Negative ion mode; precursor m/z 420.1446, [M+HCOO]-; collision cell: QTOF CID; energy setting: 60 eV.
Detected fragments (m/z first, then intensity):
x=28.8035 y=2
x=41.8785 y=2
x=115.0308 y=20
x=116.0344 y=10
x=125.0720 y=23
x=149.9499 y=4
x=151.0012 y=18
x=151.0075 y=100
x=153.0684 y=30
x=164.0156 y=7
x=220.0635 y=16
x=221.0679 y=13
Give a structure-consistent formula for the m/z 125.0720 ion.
C6H9N2O-
Which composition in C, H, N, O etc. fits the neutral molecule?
C18H22ClN5O2
How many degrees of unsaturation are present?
10
SMILES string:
CC1CCNC(=O)C1NC(=O)N1CCN(c2ccc(C#N)cc2Cl)CC1
